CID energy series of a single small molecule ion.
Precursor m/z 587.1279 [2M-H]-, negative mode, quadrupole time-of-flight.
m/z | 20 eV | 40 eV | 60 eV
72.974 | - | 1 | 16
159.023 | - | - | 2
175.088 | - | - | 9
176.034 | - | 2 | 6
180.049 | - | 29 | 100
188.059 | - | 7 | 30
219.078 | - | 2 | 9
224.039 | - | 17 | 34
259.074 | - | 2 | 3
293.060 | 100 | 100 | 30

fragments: 72.974 C2HOS-
formula: C13H14N2O4S
smiles: O=C(CN1CSCC1=O)NCc1cccc(C(=O)O)c1
name: 3-{[2-(4-oxo-1,3-thiazolidin-3-yl)acetamido]methyl}benzoic acid
